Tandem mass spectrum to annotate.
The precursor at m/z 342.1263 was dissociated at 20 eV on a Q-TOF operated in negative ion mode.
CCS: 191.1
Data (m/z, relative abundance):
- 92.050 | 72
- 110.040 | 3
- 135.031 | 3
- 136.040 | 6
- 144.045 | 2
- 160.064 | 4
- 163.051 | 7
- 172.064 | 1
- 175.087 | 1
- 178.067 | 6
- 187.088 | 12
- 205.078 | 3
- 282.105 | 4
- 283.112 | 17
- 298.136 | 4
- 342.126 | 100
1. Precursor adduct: [M-H]-
2. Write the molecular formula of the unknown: C18H18FN3O3
3. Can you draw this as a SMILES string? CN(Cc1ncccc1C(=O)O)C1CCN(c2ccccc2F)C1=O
